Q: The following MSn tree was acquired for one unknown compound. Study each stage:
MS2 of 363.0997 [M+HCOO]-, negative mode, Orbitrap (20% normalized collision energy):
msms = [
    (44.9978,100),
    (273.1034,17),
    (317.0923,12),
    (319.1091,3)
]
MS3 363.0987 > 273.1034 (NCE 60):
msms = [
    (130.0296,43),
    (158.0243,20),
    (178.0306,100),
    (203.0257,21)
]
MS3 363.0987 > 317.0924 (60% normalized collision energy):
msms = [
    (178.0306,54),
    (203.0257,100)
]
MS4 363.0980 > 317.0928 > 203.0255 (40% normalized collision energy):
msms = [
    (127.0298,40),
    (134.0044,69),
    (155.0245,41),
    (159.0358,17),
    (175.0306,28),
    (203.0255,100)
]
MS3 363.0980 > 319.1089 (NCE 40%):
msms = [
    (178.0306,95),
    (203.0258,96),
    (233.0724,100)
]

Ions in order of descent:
C17H16FN2O6- -(C2H2O4)-> C15H14FN2O2-
C17H16FN2O6- -(CH2O2)-> C16H14FN2O4- -(C3H11FO3)-> C13H3N2O-
C17H16FN2O6- -(CO2)-> C16H16FN2O4-
Q: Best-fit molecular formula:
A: C16H15FN2O4
Q: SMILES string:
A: CC1COc2c(C3(N)CC3)c(F)cc3c(=O)c(C(=O)O)cn1c23
Q: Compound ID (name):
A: Pazufloxacin
